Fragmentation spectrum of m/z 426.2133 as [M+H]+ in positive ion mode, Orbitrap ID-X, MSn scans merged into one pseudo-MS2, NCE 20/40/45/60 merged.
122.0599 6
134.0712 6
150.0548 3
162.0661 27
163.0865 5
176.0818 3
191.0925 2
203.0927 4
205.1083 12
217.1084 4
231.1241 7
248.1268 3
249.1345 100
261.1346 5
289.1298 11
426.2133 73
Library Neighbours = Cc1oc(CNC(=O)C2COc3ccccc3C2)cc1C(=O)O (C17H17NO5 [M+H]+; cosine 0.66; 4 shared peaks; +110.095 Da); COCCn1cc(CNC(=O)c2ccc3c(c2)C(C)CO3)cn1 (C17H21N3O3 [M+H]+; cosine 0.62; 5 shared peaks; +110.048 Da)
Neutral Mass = 425.2063
Candidate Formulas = C22H27N5O4 (-0.7 ppm), C19H28FN5O5 (-3.3 ppm), C23H23N9 (-3.8 ppm), C15H32FN7O2S2 (+4.1 ppm); 48 CHNOPSFCl formulas within 5 ppm
Formula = C22H27N5O4
Name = 2-[5,6-DIMETHYL-2-(MORPHOLIN-4-YL)-4-OXO-3H,4H,5H-PYRROLO[3,2-D]PYRIMIDIN-3-YL]-N-(4-ETHOXYPHENYL)ACETAMIDE
Smiles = CCOc1ccc(NC(=O)Cn2c(N3CCOCC3)nc3cc(C)n(C)c3c2=O)cc1
